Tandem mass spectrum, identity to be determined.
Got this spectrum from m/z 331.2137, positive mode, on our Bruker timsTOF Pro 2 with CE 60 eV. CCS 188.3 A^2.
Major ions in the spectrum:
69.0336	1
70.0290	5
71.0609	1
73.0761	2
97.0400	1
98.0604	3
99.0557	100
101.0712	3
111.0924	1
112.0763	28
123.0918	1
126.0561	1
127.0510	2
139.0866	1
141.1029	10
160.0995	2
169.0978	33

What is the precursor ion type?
[M+H]+
Molecular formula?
C18H26N4O2
Which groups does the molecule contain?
amide; lactam; tertiary amine; aniline nitrogen; benzene ring; piperazine
SMILES:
O=C1CN(C(=O)CCCN2CCN(c3ccccc3)CC2)CCN1
